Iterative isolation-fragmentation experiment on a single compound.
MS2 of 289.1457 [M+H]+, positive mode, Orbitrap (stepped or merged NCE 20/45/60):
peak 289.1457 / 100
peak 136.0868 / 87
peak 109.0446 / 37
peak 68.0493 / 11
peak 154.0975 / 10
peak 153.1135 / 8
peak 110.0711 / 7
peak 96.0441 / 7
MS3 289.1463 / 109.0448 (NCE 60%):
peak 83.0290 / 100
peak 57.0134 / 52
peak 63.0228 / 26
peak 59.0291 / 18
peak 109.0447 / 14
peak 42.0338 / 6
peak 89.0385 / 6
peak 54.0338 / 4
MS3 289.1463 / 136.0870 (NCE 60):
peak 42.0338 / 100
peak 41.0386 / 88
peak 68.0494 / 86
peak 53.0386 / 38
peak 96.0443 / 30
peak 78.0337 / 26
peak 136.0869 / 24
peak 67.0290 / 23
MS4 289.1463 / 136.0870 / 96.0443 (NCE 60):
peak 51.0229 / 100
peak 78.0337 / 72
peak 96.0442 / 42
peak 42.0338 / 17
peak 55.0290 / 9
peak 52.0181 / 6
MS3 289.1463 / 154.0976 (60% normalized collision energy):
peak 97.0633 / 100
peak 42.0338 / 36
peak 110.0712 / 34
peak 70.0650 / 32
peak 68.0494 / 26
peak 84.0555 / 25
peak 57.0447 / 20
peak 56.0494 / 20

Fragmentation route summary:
C15H18FN4O+, minus C8H12N4O gives C7H6F+
C15H18FN4O+, minus C8H8FNO gives C7H10N3+
formula: C15H17FN4O
smiles: Cc1nc2n(n1)CC(NC(=O)Cc1ccc(F)cc1)CC2
